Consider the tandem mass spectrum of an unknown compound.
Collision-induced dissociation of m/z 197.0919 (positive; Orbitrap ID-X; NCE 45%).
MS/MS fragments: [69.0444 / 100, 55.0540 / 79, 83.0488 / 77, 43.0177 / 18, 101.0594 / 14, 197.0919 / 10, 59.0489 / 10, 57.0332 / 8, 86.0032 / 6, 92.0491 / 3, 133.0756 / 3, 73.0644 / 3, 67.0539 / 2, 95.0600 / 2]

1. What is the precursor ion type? [M+H]+
2. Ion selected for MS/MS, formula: C9H13N2O3+
3. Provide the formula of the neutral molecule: C9H12N2O3
4. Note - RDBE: 5
5. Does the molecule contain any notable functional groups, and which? carboxylic acid, imidazole
6. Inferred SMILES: O=C(O)C1CCC(Cn2ccnc2)O1
